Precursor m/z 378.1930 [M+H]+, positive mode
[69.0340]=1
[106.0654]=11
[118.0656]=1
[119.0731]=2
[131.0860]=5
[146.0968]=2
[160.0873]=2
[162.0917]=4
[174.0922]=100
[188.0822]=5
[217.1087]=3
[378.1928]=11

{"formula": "C21H23N5O2", "smiles": "Cc1nc2c(cc1C(=O)NCc1ccc(N3CCCC3=O)cc1)c(C)nn2C", "name": "1,3,6-trimethyl-N-{[4-(2-oxopyrrolidin-1-yl)phenyl]methyl}-1H-pyrazolo[3,4-b]pyridine-5-carboxamide", "instrument": "Bruker timsTOF Pro 2", "collision_energy": "20/40/60 eV combined", "ccs": "182.7"}
